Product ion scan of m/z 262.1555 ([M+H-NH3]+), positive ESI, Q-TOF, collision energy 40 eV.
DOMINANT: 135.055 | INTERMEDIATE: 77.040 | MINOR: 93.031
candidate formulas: C14H22N4O2 (+1.8 ppm), C11H23FN4O3 (-2.3 ppm), C13H27ClN2O2 (-4.8 ppm), C9H23ClN8 (+4.9 ppm); 7 CHNOPSFCl formulas within 10 ppm
formula: C14H22N4O2
smiles: CC(NC(=O)c1cc(C2CC2)nn1C(C)(C)C)C(N)=O
